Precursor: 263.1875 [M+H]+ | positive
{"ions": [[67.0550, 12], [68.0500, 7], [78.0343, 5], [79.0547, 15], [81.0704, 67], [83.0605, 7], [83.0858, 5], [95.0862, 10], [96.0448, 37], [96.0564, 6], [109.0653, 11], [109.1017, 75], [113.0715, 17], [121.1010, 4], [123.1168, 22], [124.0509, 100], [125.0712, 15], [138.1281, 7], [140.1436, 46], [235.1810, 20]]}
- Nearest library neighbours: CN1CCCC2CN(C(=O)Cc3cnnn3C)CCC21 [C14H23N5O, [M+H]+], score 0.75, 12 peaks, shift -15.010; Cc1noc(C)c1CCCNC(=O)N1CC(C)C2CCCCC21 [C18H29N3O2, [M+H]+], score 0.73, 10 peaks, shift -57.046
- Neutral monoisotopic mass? 262.1794
- Candidate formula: C14H22N4O
- Which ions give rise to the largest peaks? 140.1436 C9H18N+, 124.0509 C5H6N3O+, 109.1017 C8H13+, 96.0448 C5H6NO+, 81.0704 C6H9+
- Detected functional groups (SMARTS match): amide; pyrrolidine
- Putative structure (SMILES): CC1(C)CN(C(=O)CCc2c[nH]nn2)C2CCCC21
- MS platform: Bruker timsTOF Pro 2
- Energy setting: 40 eV
